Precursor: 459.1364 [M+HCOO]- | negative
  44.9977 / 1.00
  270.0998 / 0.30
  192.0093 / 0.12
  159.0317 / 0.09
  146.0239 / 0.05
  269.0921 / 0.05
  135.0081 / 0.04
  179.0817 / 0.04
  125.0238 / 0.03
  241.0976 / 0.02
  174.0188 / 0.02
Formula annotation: C17H20F6N2O3
Any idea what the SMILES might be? O=C(NCC1CCCCN1)c1cc(OCC(F)(F)F)ccc1OCC(F)(F)F
What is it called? flecainide
Instrument: Orbitrap ID-X
Energy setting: 60% (normalized)
